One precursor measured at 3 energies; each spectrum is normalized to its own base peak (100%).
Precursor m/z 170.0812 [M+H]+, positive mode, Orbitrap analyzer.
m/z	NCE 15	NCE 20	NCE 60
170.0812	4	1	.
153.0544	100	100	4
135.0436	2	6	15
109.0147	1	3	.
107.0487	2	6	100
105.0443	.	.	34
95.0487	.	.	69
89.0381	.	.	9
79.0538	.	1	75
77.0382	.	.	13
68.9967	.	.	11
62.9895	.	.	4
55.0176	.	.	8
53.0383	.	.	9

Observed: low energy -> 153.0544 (C8H9O3+) base peak; high energy -> 107.0487 (C7H7O+) base peak.
{"fragments": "153.0544 C8H9O3+; 135.0436 C8H7O2+; 107.0487 C7H7O+; 95.0487 C6H7O+; 79.0538 C6H7+; 77.0382 C6H5+", "formula": "C8H11NO3", "smiles": "c1c(CCN)cc(O)c(O)c1O", "name": "5-Hydroxydopamine"}
